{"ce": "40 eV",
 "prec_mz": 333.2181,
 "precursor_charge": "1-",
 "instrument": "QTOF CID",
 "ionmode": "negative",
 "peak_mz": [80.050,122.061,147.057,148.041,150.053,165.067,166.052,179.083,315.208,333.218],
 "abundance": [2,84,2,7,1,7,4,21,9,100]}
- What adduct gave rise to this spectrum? [M-H]-
- Neutral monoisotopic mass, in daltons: 334.2256
- What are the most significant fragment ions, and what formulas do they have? 315.208 C19H27N2O2-; 179.083 C9H11N2O2-; 122.061 C7H8NO-
- Which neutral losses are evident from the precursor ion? H2O (water) to 315.208
- MolecularFormula: C19H30N2O3
- Double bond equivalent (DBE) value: 6
- Key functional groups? amide; alcohol; pyridine
- Structure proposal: Cc1cc(C)c(C(=O)NCC2(O)CCC(C(C)(C)C)CC2)c(=O)[nH]1
- Identified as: N-[(4-tert-butyl-1-hydroxycyclohexyl)methyl]-4,6-dimethyl-2-oxo-1,2-dihydropyridine-3-carboxamide
